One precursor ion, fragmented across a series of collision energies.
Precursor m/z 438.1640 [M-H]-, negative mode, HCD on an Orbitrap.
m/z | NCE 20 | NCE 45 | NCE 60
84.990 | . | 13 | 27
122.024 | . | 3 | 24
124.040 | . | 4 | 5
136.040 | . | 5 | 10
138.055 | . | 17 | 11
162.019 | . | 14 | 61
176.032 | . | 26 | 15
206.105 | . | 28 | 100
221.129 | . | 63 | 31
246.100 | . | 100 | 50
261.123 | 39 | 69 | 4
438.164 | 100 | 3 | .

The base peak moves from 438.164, C21H23F3N3O4-, at the lowest energy to 206.105, C11H14N2O2-, at the highest.
{"fragments": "261.123 C14H17N2O3-, 246.100 C13H14N2O3-, 221.129 C12H17N2O2-, 206.105 C11H14N2O2-, 162.019 C8H4NO3-, 138.055 C7H8NO2-, 122.024 C6H4NO2-, 84.990 CF3O-", "formula": "C21H24F3N3O4", "smiles": "COc1cn(CC(=O)Nc2ccc(OC(F)(F)F)cc2)c(CN2CCCCC2)cc1=O"}
